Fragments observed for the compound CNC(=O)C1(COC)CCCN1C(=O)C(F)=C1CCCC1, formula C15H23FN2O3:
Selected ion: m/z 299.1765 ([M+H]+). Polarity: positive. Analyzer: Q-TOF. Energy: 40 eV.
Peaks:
- over 30%: 79.0542, 127.0559
- 5 to 30%: 77.0385, 82.0654, 99.0608, 114.0918, 178.0868, 188.1072, 220.1340, 224.1088, 267.1516
- up to 5%: 84.0811, 123.0923, 151.0759, 160.1130
CCS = 167.9
